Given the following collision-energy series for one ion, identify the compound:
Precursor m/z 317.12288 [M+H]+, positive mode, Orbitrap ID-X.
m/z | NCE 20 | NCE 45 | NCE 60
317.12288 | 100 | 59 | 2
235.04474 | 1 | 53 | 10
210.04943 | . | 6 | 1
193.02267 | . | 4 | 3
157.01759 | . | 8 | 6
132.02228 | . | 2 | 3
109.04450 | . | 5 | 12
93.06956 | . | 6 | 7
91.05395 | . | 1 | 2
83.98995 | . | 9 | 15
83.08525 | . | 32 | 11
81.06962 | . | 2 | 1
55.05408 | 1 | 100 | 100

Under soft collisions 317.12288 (C16H18FN4S+) leads; under hard collisions 55.05408 (C4H7+) leads.
Identify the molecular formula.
C16H17FN4S
Inferred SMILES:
c1(Cc2nnc3sc(C4CCCCC4)nn23)ccc(F)cc1
